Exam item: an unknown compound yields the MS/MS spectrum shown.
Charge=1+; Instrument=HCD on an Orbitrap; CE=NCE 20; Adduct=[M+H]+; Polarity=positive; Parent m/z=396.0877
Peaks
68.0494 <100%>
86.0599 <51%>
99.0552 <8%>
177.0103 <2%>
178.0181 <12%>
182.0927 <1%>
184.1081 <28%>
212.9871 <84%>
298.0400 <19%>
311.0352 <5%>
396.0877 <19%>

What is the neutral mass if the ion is [M+H]+? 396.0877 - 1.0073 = 395.0804 Da.
formula_candidates=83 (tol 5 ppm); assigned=C18H19Cl2N3O3; error=+0.2 ppm; rdbe=10
Main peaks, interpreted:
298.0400 C14H14Cl2NO2+, loss of C4H6N2O
212.9871 C10H7Cl2O+, loss of C8H13N3O2
184.1081 C8H14N3O2+, loss of C10H6Cl2O
86.0599 C4H8NO+, loss of C14H12Cl2N2O2
68.0494 C4H6N+, loss of C14H14Cl2N2O3
Formula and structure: C18H19Cl2N3O3; CCc1nnc(C2CC(O)CN2C(=O)C2CC2c2ccc(Cl)cc2Cl)o1
